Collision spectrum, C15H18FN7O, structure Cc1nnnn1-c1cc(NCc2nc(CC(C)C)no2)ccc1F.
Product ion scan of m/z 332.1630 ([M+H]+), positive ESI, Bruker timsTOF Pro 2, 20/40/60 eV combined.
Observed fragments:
dominant (>30%): 150.060	178.078 | intermediate (5-30%): 110.041	131.061	149.052	158.072	176.063	289.146
CCS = 182.0
